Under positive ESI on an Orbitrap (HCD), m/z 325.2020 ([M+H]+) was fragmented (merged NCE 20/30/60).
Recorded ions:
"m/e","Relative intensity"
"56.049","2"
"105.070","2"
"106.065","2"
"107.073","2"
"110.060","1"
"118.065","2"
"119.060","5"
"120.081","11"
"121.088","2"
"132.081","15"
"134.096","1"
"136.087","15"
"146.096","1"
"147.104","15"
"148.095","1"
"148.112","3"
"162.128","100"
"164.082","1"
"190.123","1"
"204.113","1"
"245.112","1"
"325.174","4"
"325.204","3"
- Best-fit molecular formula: C19H24N4O
- Detected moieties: amide; aniline nitrogen; benzene ring; pyridine
- Which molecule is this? 2-(2,4-dimethylanilino)-N'-[(6-methyl-2-pyridinyl)methylene]butanohydrazide
- Which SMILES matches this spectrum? CCC(Nc1ccc(C)cc1C)C(=O)NN=Cc1cccc(C)n1
